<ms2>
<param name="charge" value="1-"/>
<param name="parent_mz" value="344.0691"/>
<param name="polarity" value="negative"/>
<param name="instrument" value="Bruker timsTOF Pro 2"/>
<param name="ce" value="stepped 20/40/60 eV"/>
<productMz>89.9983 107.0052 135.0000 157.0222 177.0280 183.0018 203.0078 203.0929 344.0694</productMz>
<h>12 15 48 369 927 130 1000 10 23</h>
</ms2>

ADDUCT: [M-H]-
NEUTRAL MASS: 345.0759
FORMULA: C14H14F3N3O2S
PRECURSOR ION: C14H13F3N3O2S-
FRAGMENTS: 203.0078 C7H2F3N2O2-, 177.0280 C6H4F3N2O-, 157.0222 C6H3F2N2O-
SMILES: CC(Cc1ccsc1)NC(=O)Nc1cc(C(F)(F)F)c[nH]c1=O
